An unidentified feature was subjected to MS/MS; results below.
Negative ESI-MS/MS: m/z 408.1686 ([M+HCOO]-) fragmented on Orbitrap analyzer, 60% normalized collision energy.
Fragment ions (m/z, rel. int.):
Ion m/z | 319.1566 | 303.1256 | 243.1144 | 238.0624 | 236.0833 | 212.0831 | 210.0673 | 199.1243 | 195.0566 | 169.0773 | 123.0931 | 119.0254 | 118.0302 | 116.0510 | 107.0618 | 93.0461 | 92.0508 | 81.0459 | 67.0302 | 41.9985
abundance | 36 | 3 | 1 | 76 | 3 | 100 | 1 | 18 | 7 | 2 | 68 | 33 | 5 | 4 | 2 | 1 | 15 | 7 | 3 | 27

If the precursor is [M+HCOO]-, then M = 408.1686 - 44.9982 = 363.1704 Da.
Filtering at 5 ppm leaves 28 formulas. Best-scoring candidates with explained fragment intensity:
C20H21N5O2 +2.4 ppm, 100%
C12H25N7O4S +4.2 ppm, 100%
C15H22ClN9 +4.8 ppm, 90%
Result: C20H21N5O2 (+2.4 ppm, RDBE 13). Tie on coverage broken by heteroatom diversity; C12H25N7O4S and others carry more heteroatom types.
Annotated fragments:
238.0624 C13H8N3O2-, loss of C8H14N2O2
212.0831 C12H10N3O-, loss of C9H12N2O3
123.0931 C7H11N2-, loss of C14H11N3O4
119.0254 C6H3N2O-, loss of C15H19N3O3
41.9985 CNO-, loss of C20H22N4O3; cyanate
Bond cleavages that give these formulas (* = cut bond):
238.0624 *C(=O)Nc1cccc(C(=O)Nc2ccncc2)c1
212.0831 *Nc1cccc(C(=O)Nc2ccncc2)c1
123.0931 *c1cc(C(C)(C)C)[nH]n1
119.0254 *C(=O)Nc1ccncc1
Conclusion: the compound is c1(C(C)(C)C)cc(C(=O)Nc2cccc(C(=O)Nc3ccncc3)c2)n[nH]1, formula C20H21N5O2.
